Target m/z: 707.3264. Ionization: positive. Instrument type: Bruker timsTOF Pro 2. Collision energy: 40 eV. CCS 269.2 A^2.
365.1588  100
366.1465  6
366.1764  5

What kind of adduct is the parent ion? [2M+Na]+
Empirical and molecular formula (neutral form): C18H22N4O3
What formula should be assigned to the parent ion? C36H44N8NaO6+
Identify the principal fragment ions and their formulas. 365.1588 C18H22N4NaO3+
